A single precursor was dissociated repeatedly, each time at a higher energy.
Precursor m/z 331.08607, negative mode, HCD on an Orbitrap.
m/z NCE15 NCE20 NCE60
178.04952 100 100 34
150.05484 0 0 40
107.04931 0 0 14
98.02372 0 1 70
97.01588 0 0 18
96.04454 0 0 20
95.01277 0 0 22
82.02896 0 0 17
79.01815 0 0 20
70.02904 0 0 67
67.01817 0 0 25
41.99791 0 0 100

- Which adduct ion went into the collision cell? [M-H]-
- Determine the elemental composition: C17H17ClN2O3
- In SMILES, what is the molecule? C1C(C(=O)NCc2ccco2)CC(=O)N1c1ccc(C)c(Cl)c1
